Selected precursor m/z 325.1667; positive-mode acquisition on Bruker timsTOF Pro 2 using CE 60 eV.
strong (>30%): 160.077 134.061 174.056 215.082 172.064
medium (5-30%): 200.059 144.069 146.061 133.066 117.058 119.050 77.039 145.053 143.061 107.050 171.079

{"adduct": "[M+H]+", "formula": "C18H20N4O2", "fragments": "215.082 C12H11N2O2+, 200.059 C11H8N2O2+, 172.064 C10H8N2O+", "smiles": "COc1cccc(-c2nc(C(=O)NC3CCC(C#N)C3)c(C)[nH]2)c1", "name": "N-(3-cyanocyclopentyl)-2-(3-methoxyphenyl)-5-methyl-1H-imidazole-4-carboxamide"}
